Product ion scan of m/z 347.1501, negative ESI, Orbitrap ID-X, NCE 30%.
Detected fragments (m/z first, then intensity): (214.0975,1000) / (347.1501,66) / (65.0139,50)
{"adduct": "[M-H]-", "neutral_mass": "348.1586", "candidate_formulas": "C13H25FN6S2 (+2.2 ppm), C14H27F3O4S (-2.4 ppm), C20H20N4O2 (-3.6 ppm), C12H21FN6O5 (+4.7 ppm); 33 CHNOPSFCl formulas within 5 ppm", "formula": "C20H20N4O2", "smiles": "Cc1ccccc1NC(=O)c1cc(C(=O)Nc2ccccc2C)n(C)n1"}
